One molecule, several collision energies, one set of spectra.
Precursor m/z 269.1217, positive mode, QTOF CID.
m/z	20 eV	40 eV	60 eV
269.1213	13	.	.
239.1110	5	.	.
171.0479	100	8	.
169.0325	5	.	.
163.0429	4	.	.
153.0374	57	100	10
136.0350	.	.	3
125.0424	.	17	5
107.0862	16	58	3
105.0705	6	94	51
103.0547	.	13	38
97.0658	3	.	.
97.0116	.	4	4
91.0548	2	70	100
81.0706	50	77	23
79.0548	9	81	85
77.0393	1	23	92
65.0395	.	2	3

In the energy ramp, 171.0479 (C8H11O2S+) starts as the base peak and 91.0548 (C7H7+) ends as it.
ADDUCT: [M+H]+
FRAGMENTS: 171.0479 C8H11O2S+; 153.0374 C8H9OS+; 125.0424 C7H9S+; 107.0862 C8H11+; 105.0705 C8H9+; 103.0547 C8H7+; 91.0548 C7H7+; 81.0706 C6H9+
FORMULA: C14H20O3S
SMILES: Cc1ccc(S(=O)(=O)CC2CCCCO2)cc1C
NAME: 2-[(3,4-dimethylbenzenesulfonyl)methyl]oxane
